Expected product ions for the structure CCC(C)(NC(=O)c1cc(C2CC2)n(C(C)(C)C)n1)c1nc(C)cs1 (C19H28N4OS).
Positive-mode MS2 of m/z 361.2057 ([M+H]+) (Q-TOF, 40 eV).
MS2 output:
154.069 100
135.056 16
139.046 6
112.022 5
152.083 5
Ion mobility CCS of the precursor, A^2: 192.1
